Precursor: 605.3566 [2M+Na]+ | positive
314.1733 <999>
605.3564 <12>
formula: C17H25NO3
fragments: 314.1733 C17H25NNaO3+
instrument: Bruker timsTOF Pro 2
collision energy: 20 eV
ccs: 254.2
